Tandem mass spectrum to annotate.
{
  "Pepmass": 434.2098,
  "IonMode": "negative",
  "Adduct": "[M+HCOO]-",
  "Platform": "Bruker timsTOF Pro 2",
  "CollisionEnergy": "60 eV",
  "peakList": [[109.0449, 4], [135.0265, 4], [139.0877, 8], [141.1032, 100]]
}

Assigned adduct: [M+HCOO]-. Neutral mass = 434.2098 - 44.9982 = 389.2116 Da.
At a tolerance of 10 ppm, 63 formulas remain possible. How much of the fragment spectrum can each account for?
C21H28FN3O3 +0.3 ppm, 100%
C17H27N9S +1.5 ppm, 100%
C19H25F2N7 -6.0 ppm, 100%
The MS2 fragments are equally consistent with C21H28FN3O3 and with C17H27N9S; C21H28FN3O3 is the formula (+0.3 ppm, RDBE 9).
Product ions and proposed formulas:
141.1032 C7H13N2O-, loss of C15H16FNO4
139.0877 C7H11N2O-, loss of C15H18FNO4
135.0265 C8H4FO-, loss of C14H25N3O4
109.0449 C7H6F-, loss of C15H23N3O5
Each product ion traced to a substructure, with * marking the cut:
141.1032 *N1CCCC(NC(C)=O)C1
139.0877 *N1CCCC(NC(C)=O)C1
135.0265 *C(=O)Cc1ccc(F)cc1
109.0449 *Cc1ccc(F)cc1
Result: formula C21H28FN3O3, SMILES CC(=O)NC1CCCN(C(=O)C2CCCN(C(=O)Cc3ccc(F)cc3)C2)C1
Exact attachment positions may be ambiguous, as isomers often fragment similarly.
